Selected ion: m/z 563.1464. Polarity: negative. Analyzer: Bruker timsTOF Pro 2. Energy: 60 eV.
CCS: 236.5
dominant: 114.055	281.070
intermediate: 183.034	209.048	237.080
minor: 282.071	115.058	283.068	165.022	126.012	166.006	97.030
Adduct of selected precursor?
[2M-H]-
From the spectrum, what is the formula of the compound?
C13H15ClN2O3
Compound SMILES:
O=C(CNc1ccccc1Cl)NC1CC(C(=O)O)C1
